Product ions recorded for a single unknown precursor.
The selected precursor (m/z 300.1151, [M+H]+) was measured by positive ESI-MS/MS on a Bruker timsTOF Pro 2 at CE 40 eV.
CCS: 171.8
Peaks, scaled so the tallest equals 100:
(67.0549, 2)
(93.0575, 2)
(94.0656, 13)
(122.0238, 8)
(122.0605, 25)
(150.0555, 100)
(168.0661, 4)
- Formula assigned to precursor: C16H15FN3O2+
- Composition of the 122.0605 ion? C7H8NO+
- What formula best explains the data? C16H14FN3O2
- Total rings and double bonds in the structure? 11
- Output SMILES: c1oc(C2CCC2)nc1-c1nc(-c2ccc(F)c(C)c2)no1
